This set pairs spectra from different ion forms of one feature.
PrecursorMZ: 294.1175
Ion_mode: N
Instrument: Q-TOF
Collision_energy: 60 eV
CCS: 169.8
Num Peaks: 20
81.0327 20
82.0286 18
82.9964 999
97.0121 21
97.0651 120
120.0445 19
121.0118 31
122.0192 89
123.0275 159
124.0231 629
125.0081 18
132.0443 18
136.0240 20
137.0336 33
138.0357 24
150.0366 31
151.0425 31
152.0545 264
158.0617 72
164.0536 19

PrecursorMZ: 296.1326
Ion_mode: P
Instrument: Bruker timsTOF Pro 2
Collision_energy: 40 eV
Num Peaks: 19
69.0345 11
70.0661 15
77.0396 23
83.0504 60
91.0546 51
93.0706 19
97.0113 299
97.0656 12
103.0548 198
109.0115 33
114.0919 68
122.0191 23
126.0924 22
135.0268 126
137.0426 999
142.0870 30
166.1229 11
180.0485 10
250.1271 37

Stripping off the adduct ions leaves 295.1248 from 294.1175 as [M-H]-; 295.1253 from 296.1326 as [M+H]+.
FORMULA: C15H21NO3S
FRAGMENTS: from the [M-H]- precursor, 152.0545 C8H10NS-; 124.0231 C6H6NS-; 123.0275 C7H7S-; 97.0651 C6H9O-; 82.9964 C4H3S-
SMILES: CC(C)(CC(=O)O)CC(=O)N1CCCC1c1ccsc1
NAME: 3,3-dimethyl-5-oxo-5-[2-(thiophen-3-yl)pyrrolidin-1-yl]pentanoic acid
